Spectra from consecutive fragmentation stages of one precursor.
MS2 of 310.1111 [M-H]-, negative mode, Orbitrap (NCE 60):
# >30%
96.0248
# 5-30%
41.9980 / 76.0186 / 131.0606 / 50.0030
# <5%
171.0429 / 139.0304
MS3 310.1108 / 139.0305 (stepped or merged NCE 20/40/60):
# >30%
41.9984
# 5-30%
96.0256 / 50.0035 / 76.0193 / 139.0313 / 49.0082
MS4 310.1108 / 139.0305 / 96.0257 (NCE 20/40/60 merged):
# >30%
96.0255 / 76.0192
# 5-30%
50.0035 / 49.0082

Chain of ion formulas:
C16H13FN5O-, minus C7H10FN3O gives C9H3N2-
Question: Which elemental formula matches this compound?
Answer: C16H14FN5O
Question: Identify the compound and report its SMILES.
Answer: Cn1cc(-c2ncccc2CNC(=O)c2cncc(F)c2)cn1
